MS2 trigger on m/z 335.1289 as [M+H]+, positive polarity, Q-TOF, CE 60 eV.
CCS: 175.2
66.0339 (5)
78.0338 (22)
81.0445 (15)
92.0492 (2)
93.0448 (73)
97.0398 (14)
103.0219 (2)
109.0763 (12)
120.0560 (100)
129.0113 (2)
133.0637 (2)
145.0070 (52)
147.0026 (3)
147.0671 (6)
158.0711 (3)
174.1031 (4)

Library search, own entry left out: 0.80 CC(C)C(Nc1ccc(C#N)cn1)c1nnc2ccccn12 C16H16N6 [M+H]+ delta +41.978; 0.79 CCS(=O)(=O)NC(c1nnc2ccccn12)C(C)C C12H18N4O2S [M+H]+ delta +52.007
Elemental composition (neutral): C14H18N6O2S
Label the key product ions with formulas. 147.0671 C7H7N4+, 145.0070 C4H5N2O2S+, 120.0560 C6H6N3+, 81.0445 C4H5N2+, 66.0339 C4H4N+
Structure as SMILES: CC(C)C(NS(=O)(=O)c1cnn(C)c1)c1nnc2ccccn12
